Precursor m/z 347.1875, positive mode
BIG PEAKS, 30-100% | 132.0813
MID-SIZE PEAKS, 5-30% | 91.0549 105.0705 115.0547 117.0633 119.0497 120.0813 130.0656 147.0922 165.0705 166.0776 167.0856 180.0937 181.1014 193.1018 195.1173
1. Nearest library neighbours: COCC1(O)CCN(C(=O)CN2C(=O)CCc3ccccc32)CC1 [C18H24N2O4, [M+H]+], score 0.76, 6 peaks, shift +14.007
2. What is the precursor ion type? [M+H]+
3. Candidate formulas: C9H25F2N8O2P (-1.1 ppm), C21H22N4O (+2.5 ppm), C18H26N4OS (-7.2 ppm), C19H32Cl2O (-8.1 ppm); 43 CHNOPSFCl formulas within 10 ppm
4. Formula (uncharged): C21H22N4O
5. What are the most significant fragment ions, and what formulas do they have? 147.0922 C9H11N2+, 132.0813 C9H10N+, 130.0656 C9H8N+, 120.0813 C8H10N+, 119.0497 C8H7O+, 115.0547 C9H7+, 105.0705 C8H9+, 91.0549 C7H7+
6. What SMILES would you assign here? NC1CN(C(=O)c2ccc(Cn3ccnc3)cc2)CC1c1ccccc1
7. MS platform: Bruker timsTOF Pro 2
8. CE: 40 eV
9. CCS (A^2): 201.9
